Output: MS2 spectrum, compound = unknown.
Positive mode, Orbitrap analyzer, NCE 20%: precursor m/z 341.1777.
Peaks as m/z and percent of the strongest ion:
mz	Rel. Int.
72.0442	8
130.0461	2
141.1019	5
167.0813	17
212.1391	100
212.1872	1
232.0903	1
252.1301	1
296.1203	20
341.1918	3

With [M+H]+ as the ion type, we get M = 341.1777 - 1.0073 = 340.1704.
Even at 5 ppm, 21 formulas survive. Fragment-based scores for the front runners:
C16H22F2N4O2 -1.9 ppm, 99%
C9H22F2N10S -4.0 ppm, 91%
C11H20N10O3 -4.6 ppm, 98%
Explained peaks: C16H22F2N4O2 ties C11H20N10O3. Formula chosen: C16H22F2N4O2 (-1.9 ppm, RDBE 7).
Product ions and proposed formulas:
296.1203 C14H16F2N3O2+, loss of dimethylamine or ethylamine (C2H7N)
212.1391 C10H18N3O2+, loss of C6H5F2N
167.0813 C8H11N2O2+, loss of C8H12F2N2
141.1019 C7H13N2O+, loss of C9H10F2N2O
72.0442 C3H6NO+, loss of C13H17F2N3O
Correct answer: c1(F)cccc(F)c1NC(=O)NCC1CCN(C(=O)N(C)C)CC1 with formula C16H22F2N4O2
